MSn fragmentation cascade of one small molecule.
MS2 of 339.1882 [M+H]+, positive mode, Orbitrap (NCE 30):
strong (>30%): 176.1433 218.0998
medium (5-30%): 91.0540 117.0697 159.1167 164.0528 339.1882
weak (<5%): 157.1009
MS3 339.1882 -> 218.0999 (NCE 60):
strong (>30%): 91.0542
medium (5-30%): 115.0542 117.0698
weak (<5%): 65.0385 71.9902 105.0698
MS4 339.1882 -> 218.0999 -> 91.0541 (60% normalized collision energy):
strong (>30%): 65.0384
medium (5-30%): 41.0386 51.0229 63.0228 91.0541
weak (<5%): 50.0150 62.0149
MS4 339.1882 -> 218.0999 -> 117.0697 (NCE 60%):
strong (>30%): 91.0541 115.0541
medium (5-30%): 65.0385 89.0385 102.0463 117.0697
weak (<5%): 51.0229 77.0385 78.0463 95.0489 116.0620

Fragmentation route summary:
C21H27N2S+ -(C8H11N)-> C13H16NS+ -(C6H9NS)-> C7H7+
C21H27N2S+ -(C8H11N)-> C13H16NS+ -(C4H7NS)-> C9H9+
formula	C21H26N2S
smiles	c1(C)cc(C)cc(NC(=S)N2CCC(Cc3ccccc3)CC2)c1
